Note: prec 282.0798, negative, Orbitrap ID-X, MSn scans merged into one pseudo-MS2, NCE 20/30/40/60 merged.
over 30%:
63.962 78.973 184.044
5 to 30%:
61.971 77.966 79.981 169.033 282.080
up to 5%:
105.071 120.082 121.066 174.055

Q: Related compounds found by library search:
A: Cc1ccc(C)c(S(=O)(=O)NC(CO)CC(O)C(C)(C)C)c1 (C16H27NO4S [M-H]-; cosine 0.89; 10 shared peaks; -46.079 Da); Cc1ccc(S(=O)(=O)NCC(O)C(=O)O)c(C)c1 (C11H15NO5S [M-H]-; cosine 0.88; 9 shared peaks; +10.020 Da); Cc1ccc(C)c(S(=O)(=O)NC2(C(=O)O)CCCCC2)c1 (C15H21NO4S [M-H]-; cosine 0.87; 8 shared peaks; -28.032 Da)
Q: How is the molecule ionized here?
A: [M-H]-
Q: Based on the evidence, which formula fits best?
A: C13H17NO4S
Q: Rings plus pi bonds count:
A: 6
Q: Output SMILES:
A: C=CCC(NS(=O)(=O)c1ccccc1CC)C(=O)O
